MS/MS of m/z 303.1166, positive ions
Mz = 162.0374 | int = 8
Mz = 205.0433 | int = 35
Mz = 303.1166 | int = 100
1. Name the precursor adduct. [M+H]+
2. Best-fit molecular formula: C16H18N2O2S
3. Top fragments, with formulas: 205.0433 C10H9N2OS+; 162.0374 C9H8NS+
4. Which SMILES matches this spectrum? CC1(NC(=O)c2cnc(-c3ccccc3)s2)CCOCC1
5. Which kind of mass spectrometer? Orbitrap ID-X
6. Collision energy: 20% (normalized)
